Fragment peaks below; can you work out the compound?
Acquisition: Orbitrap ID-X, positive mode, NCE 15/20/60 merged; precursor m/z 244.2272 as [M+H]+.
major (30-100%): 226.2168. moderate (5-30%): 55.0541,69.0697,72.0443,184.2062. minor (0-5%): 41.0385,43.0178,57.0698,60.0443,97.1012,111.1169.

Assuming [M+H]+, subtracting the adduct gives 244.2272 - 1.0073 = 243.2199 Da for the neutral.
Restricting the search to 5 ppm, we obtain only C14H29NO2 (deviation +0.4 ppm, RDBE 1).
Fragments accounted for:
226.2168 C14H28NO+, loss of water (H2O)
184.2062 C12H26N+, loss of C2H4O2
72.0443 C3H6NO+, loss of C11H24O
69.0697 C5H9+, loss of C9H21NO2
60.0443 C2H6NO+, loss of C12H24O
55.0541 C4H7+, loss of C10H23NO2
41.0385 C3H5+, loss of C11H25NO2
Identified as O=C(C)NCCCCCCCCCC(C)(C)O (molecular formula C14H29NO2).
To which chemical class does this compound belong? Organic oxygen compounds > Organooxygen compounds > Alcohols and polyols
